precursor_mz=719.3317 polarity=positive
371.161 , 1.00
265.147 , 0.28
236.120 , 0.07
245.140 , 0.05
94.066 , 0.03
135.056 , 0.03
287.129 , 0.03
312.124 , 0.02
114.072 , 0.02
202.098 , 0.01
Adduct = [2M+Na]+
Formula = C16H21FN6O2
Smiles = c12[nH]nc(C(=O)NCC3CC(F)CN3Cc3noc(C)n3)c1CCC2
Instrument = Bruker timsTOF Pro 2
Collision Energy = stepped 20/40/60 eV
Ccs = 237.7
